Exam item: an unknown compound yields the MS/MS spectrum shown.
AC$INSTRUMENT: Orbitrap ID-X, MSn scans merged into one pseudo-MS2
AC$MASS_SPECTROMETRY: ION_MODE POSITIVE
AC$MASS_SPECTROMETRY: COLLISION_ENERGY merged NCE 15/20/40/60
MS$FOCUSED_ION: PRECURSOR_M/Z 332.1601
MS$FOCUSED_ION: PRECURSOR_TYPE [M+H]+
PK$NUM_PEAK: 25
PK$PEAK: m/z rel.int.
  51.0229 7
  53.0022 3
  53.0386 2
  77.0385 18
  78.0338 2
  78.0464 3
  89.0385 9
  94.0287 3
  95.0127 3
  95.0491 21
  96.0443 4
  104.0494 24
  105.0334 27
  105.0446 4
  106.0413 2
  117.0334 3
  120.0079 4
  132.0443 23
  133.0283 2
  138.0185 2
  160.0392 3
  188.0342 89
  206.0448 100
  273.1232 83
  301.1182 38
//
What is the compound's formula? C17H21N3O4. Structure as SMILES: c1(C(=O)NC(CC(C)C)C(=O)NC)ccc(-c2ccco2)[nH]c1=O.
